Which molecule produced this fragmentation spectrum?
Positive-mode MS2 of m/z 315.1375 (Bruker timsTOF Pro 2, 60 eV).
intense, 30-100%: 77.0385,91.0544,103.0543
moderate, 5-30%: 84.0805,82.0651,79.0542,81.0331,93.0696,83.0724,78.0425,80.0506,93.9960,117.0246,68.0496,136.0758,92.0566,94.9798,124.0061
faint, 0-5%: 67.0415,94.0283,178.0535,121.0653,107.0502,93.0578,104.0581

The [M+H]+ assignment implies a neutral mass of 315.1375 - 1.0073 = 314.1302 Da.
Taking C14H22N2O4S from the 48 candidates at 10 ppm (+0.6 ppm error, RDBE 5).
Identify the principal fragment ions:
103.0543 C8H7+, loss of C6H16N2O4S
91.0544 C7H7+, loss of C7H16N2O4S
84.0805 C5H10N+, loss of C9H13NO4S; tetrahydropyridinium (piperidine type)
82.0651 C5H8N+, loss of C9H15NO4S
81.0331 C5H5O+, loss of C9H18N2O3S
79.0542 C6H7+, loss of C8H16N2O4S
77.0385 C6H5+, loss of C8H18N2O4S
Fragment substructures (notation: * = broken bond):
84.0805 *C1CCCN(*)C1
82.0651 *C1CCCN(*)C1
81.0331 *C(*)c1ccco1
Pretty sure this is COC1CCCN(S(=O)(=O)N2CCCC2c2ccco2)C1 - formula checks out as C14H22N2O4S.
